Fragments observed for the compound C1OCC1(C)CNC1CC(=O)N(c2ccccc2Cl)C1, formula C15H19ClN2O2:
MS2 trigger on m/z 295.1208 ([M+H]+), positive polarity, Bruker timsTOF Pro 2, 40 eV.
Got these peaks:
        mz   Relative
=====================
   114.092        999
   194.038        651
   253.111        581
   154.043        575
   152.027        558
   140.027        413
   138.011        370
   196.052        361
Ion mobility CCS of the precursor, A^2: 167.1
